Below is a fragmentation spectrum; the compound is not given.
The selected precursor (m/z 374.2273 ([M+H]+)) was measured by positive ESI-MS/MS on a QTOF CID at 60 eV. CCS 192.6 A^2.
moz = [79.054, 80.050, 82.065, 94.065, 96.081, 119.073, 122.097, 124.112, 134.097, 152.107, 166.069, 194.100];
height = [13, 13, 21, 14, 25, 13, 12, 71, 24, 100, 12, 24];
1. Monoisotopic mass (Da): 373.2188
2. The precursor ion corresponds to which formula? C21H32N3OS+
3. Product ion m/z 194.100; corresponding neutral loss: C10H16N2O
4. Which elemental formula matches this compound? C21H31N3OS
5. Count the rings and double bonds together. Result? 8
6. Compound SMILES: O=C(C1CCN(C2CC2)CC1)N1CCCC(c2nc3c(s2)CCCC3)C1
